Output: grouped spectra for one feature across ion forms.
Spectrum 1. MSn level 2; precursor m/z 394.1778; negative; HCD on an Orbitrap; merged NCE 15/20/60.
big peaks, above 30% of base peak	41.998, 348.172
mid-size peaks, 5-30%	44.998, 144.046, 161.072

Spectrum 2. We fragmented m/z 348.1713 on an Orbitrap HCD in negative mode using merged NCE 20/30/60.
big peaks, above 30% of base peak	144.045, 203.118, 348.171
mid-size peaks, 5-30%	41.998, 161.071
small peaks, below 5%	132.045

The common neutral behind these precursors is 349.1796 from 394.1778 as [M+HCOO]-, 349.1786 from 348.1713 as [M-H]-.
FORMULA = C21H23N3O2
FRAGMENTS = from the [M+HCOO]- precursor, 348.172 C21H22N3O2-, 161.072 C9H9N2O-, 144.046 C9H6NO-, 41.998 CNO-
NAME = 3-[(2-oxo-2,3-dihydro-1H-indol-5-yl)methyl]-1-{6,7,8,9-tetrahydro-5H-benzo[7]annulen-5-yl}urea
SMILES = O=C1Cc2cc(CNC(=O)NC3CCCCc4ccccc43)ccc2N1
